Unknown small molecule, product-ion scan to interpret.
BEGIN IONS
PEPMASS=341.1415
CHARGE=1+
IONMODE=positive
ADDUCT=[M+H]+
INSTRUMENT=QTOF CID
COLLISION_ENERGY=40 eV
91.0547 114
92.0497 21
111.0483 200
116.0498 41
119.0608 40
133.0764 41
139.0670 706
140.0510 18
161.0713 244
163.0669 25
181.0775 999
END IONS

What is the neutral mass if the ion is [M+H]+? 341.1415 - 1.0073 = 340.1342 Da.
Mass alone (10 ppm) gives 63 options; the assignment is C18H17FN4O2, error +2.0 ppm, RDBE 12.
Peak-by-peak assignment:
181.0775 C9H10FN2O+, loss of C9H8N2O
161.0713 C9H9N2O+, loss of C9H9FN2O
139.0670 C7H8FN2+, loss of C11H10N2O2
133.0764 C8H9N2+, loss of C10H9FN2O2
119.0608 C7H7N2+, loss of C11H11FN2O2
116.0498 C8H6N+, loss of C10H12FN3O2
111.0483 C6H6FN+, loss of C12H12N3O2
91.0547 C7H7+, loss of C11H11FN4O2; benzyl/tropylium
Substructure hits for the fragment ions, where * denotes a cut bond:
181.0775 *CNc1cc(NC(C)=O)ccc1F
161.0713 *c1nnc(Cc2ccccc2)o1
139.0670 *CNc1cc(N*)ccc1F
91.0547 *Cc1ccccc1
All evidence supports C18H17FN4O2 with the connectivity CC(=O)Nc1ccc(F)c(NCc2nnc(Cc3ccccc3)o2)c1.
